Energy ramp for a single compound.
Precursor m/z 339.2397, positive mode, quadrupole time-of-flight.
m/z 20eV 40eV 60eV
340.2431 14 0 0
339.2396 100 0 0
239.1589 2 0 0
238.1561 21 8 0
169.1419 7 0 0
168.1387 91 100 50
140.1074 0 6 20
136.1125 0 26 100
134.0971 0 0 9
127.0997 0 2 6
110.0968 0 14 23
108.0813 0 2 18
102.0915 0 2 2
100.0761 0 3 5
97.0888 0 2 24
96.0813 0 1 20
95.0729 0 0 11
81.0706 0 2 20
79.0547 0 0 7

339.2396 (C17H31N4O3+) rules the low-energy spectrum, and 136.1125 (C9H14N+) rules the high-energy one.
{"adduct": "[M+H]+", "fragments": "238.1561 C12H20N3O2+, 168.1387 C10H18NO+, 140.1074 C8H14NO+, 136.1125 C9H14N+, 110.0968 C7H12N+, 108.0813 C7H10N+, 97.0888 C6H11N+, 96.0813 C6H10N+", "formula": "C17H30N4O3", "name": "4-(2-{[(1R,2S)-2-(3-methoxypyrrolidin-1-yl)cyclopentyl](methyl)amino}acetyl)piperazin-2-one", "smiles": "COC1CCN(C2CCCC2N(C)CC(=O)N2CCNC(=O)C2)C1"}
